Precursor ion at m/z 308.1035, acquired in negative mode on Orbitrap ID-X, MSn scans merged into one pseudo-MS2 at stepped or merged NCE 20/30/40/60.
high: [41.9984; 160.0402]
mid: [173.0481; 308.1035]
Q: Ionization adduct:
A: [M-H]-
Q: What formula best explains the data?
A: C17H15N3O3
Q: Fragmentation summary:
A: 173.0481 C10H7NO2-, 160.0402 C9H6NO2-, 41.9984 CNO-
Q: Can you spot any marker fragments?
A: 41.9984 = cyanate
Q: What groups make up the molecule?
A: amide, imide, benzene ring, pyridine
Q: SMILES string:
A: Cc1ccc2c(c1)C(=O)N(C(C)C(=O)Nc1cccnc1)C2=O
Q: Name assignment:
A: 2-(5-methyl-1,3-dioxo-2,3-dihydro-1H-isoindol-2-yl)-N-(pyridin-3-yl)propanamide
